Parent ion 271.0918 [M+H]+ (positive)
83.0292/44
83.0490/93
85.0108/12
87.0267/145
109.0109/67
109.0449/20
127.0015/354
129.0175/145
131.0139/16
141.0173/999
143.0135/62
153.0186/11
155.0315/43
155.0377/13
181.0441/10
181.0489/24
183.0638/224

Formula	C12H15FN2O2S
Smiles	CC(C)C(Sc1ccccc1F)C(=O)NC(N)=O
Instrument	Bruker timsTOF Pro 2
Collision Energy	40 eV
Ccs	156.2
